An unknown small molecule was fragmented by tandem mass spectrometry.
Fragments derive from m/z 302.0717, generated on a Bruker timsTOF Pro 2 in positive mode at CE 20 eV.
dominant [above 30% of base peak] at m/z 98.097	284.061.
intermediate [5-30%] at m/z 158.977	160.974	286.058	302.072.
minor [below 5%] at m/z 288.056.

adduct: [M+H]+
neutral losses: H2O (water) to 284.061
formula: C14H17Cl2NO2
smiles: CN(CC(O)C1CC1)C(=O)Cc1ccc(Cl)c(Cl)c1
